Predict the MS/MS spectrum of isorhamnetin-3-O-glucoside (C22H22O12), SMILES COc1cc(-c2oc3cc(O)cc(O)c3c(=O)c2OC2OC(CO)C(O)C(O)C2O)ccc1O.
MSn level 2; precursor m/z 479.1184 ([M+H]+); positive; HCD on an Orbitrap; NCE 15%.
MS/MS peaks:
intense, 30-100%:
317.0658 [C16H13O7+]
moderate, 5-30%:
85.0280 [C4H5O2+] 145.0492 [C6H9O4+]
faint, 0-5%:
97.0279 [C5H5O2+] 127.0382 [C6H7O3+]
